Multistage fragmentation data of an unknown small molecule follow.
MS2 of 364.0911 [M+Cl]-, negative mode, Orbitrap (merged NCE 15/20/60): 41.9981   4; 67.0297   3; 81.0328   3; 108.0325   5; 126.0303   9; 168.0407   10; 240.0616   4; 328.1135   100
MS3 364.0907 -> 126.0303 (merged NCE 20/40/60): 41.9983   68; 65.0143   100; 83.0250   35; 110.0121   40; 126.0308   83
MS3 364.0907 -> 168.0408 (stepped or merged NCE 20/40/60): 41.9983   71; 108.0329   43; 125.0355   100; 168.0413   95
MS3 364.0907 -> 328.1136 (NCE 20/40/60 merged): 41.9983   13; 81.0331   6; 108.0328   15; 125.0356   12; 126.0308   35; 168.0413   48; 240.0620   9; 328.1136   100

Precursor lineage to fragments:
C13H19ClN3O7- -(C9H15ClO5)-> C4H4N3O2-
C13H19ClN3O7- -(C7H13ClO4)-> C6H6N3O3-
C13H19ClN3O7- -(ClH)-> C13H18N3O7-
- Elemental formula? C13H19N3O7
- Translate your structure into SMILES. CC(C)C(=O)OCC1OC(n2ccc(NO)nc2=O)C(O)C1O
